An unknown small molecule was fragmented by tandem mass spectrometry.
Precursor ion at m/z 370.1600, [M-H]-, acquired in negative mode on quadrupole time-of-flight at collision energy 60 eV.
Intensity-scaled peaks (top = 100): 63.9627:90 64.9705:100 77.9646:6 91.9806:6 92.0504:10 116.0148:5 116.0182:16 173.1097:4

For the [M-H]- case the neutral comes to 370.1600 + 1.0073 = 371.1673 Da.
Candidates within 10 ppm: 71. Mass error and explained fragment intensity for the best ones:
C20H25N3O2S +1.4 ppm, 100%
C17H26FN3O3S -1.7 ppm, 100%
C10H23F2N9O2S +2.5 ppm, 100%
C18H30NO3PS -3.0 ppm, 100%
Result: C20H25N3O2S (+1.4 ppm, RDBE 10). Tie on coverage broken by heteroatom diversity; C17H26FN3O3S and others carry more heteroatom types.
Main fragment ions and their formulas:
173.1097 C11H13N2-, loss of C9H11NO2S
116.0182 C4H6NOS-, loss of C16H18N2O
92.0504 C6H6N-, loss of C14H18N2O2S
91.9806 CH2NO2S-, loss of C19H22N2
77.9646 NO2S-, loss of C20H24N2
64.9705 HO2S-, loss of C20H23N3
63.9627 O2S-, loss of C20H24N3
Fragmentation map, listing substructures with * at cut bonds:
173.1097 *NCC1CCN(c2ccccc2)C1
92.0504 *N(*)c1ccccc1
91.9806 *CNS(*)(=O)=O
77.9646 *NS(*)(=O)=O
The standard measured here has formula C20H25N3O2S and structure O=S(=O)(NCC1CCN(c2ccccc2)C1)N1CCc2ccccc2C1.
